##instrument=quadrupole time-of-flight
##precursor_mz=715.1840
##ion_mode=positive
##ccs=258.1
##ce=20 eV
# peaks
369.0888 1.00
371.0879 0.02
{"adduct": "[2M+Na]+", "neutral_mass": "346.0987", "formula": "C17H18N2O4S"}
